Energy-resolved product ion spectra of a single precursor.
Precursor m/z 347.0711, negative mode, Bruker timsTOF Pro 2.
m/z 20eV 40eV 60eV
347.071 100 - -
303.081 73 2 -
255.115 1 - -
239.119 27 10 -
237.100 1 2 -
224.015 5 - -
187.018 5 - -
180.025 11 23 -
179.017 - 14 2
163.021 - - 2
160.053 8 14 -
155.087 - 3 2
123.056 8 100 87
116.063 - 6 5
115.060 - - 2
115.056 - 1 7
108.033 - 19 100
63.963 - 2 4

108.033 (C5H4N2O-) becomes the base peak at high energy, while 347.071 (C16H15N2O5S-) holds that role at low energy.
Identify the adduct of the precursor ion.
[M-H]-
MolecularFormula:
C16H16N2O5S
SMILES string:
Cn1cccc(NS(=O)(=O)c2cc(C(=O)O)cc3c2CCC3)c1=O
